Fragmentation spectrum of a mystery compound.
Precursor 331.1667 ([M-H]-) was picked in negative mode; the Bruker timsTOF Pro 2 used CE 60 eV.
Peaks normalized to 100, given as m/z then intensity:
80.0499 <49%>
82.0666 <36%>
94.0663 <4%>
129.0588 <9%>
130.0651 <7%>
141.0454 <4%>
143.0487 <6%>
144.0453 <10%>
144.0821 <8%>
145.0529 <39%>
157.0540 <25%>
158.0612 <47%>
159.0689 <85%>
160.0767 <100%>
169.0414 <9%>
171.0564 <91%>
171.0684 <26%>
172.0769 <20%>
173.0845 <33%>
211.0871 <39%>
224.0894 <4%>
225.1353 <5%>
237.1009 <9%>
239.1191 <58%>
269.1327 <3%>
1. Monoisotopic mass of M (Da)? 332.1736
2. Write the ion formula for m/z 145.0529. C9H7NO-
3. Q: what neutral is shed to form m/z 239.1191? C3H8O3
4. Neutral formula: C18H24N2O4
5. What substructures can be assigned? carboxylic acid, lactam, methoxy, tertiary amine, benzene ring, pyrrolidine
6. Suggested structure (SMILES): COCC1(C(=O)O)CCCN1Cc1ccc2c(c1)CCC(=O)N2C
